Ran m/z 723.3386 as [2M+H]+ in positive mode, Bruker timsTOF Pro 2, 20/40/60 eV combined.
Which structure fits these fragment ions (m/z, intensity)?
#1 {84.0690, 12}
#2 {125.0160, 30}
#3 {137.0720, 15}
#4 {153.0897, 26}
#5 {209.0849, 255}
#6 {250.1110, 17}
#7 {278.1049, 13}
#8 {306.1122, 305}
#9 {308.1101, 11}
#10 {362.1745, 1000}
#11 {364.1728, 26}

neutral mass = 361.1669
formula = C18H24ClN5O
fragments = 362.1745 C18H25ClN5O+; 306.1122 C14H17ClN5O+; 209.0849 C11H14ClN2+
smiles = CC(C)(C)n1cc(C(=O)N2CCN(Cc3cccc(Cl)c3)CC2)nn1
